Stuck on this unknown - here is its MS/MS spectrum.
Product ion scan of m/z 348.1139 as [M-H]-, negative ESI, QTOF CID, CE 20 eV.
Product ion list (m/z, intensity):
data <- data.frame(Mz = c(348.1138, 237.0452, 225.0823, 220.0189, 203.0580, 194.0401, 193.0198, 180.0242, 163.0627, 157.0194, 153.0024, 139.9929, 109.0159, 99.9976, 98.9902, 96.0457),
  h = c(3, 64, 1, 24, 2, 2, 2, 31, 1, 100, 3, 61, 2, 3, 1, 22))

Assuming [M-H]-, what neutral mass results? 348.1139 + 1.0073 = 349.1212 Da.
A 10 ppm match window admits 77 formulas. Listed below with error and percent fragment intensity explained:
C10H22F2N3O6P -0.7 ppm, 99%
C15H19N5O3S +0.9 ppm, 100%
C10H20ClN9OS +3.4 ppm, 100%
Fragment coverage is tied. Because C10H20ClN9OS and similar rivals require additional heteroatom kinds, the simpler C15H19N5O3S is chosen (+0.9 ppm; RDBE 9).
Subformula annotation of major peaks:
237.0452 C9H9N4O2S-, loss of C6H9NO
220.0189 C9H6N3O2S-, loss of C6H12N2O
180.0242 C7H6N3OS-, loss of C8H12N2O2
157.0194 C4H5N4OS-, loss of C11H13NO2
139.9929 C4H2N3OS-, loss of C11H16N2O2
99.9976 C2H2N3S-, loss of C13H16N2O3
96.0457 C5H6NO-, loss of C10H12N4O2S
Annotation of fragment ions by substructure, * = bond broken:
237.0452 *NC(=O)CSc1nncn1Cc1ccco1
220.0189 *C(=O)CSc1nncn1Cc1ccco1
180.0242 *Sc1nncn1Cc1ccco1
157.0194 *NC(=O)CSc1nncn1*
Assigned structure c1(SCC(=O)NC(=O)NC2CCCC2)nncn1Cc1ccco1; molecular formula C15H19N5O3S.
